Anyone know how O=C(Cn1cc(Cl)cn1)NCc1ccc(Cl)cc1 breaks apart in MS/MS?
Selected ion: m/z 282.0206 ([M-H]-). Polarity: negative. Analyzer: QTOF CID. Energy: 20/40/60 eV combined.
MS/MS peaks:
mz,intensity,formula
100.991,725,C3H2ClN2-
115.007,45,C4H4ClN2-
138.013,216,C7H5ClN-
166.007,257,C8H5ClNO-
282.020,999,C12H10Cl2N3O-
Collision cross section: 174.6
